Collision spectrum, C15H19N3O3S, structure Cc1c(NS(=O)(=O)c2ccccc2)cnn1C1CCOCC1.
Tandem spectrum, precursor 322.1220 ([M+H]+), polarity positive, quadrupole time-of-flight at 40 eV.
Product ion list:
(96.056,100) (C4H6N3+); (238.065,91) (C10H12N3O2S+); (97.064,53); (250.064,39) (C11H12N3O2S+); (125.006,38) (C6H5OS+); (85.066,19) (C5H9O+); (109.064,13); (110.072,11) (C5H8N3+); (181.121,9); (77.040,6) (C6H5+); (136.087,6) (C7H10N3+); (123.080,6); (108.057,5) (C5H6N3+); (151.110,4); (67.055,4) (C5H7+); (150.102,3) (C8H12N3+)
